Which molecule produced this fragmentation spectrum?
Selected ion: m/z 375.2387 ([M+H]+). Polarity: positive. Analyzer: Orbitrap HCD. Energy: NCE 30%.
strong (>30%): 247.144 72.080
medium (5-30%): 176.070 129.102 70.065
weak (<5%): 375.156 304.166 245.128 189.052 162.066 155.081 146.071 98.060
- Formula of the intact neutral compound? C20H30N4O3
- Structure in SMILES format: CNC(=O)C1CCCN1C(=O)NCC(c1cccc(OC)c1)N1CCCC1
